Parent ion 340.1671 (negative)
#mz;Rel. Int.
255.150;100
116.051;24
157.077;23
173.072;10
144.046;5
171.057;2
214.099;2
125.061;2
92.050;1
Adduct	[M-H]-
Neutral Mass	341.1739
Formula	C19H23N3O3
Fragments	173.072 C10H9N2O-; 157.077 C10H9N2-
Name	1-(N-methyl-3-methyl-1-phenyl-1H-pyrazole-4-amido)cyclohexane-1-carboxylic acid
Smiles	Cc1nn(-c2ccccc2)cc1C(=O)N(C)C1(C(=O)O)CCCCC1
Instrument	Bruker timsTOF Pro 2
Collision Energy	40 eV
Ccs	183.7
